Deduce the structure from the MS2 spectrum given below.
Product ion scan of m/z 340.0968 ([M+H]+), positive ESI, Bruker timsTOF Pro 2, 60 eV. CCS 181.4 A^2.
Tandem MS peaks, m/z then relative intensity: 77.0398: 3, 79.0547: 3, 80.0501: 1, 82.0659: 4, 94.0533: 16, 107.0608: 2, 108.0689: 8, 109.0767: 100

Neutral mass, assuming [M+H]+: 340.0968 - 1.0073 = 339.0895 Da.
Taking C14H17N3O5S from the 86 candidates at 10 ppm (+1.9 ppm error, RDBE 8).
Observed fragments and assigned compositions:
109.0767 C6H9N2+, loss of C8H9NO5S
108.0689 C6H8N2+, loss of C8H10NO5S
94.0533 C5H6N2+, loss of C9H12NO5S
79.0547 C6H7+, loss of C8H11N3O5S
Bond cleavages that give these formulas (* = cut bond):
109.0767 *Cc1cc(CC)n[nH]1
108.0689 *Cc1cc(CC)n[nH]1
94.0533 *c1cc(CC)n[nH]1
Formula C14H17N3O5S - structure CCc1cc(CNS(=O)(=O)c2ccc(C(=O)O)c(OC)c2)[nH]n1.
